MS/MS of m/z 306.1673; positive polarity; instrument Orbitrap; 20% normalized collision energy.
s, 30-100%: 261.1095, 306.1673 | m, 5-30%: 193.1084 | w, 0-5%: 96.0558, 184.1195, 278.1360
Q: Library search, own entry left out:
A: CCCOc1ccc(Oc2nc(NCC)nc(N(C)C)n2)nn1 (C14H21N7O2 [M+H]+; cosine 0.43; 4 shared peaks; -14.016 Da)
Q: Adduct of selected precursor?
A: [M+H]+
Q: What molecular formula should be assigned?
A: C13H19N7O2
Q: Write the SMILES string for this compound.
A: CCOc1ccc(Oc2nc(N(C)C)nc(N(C)C)n2)nn1
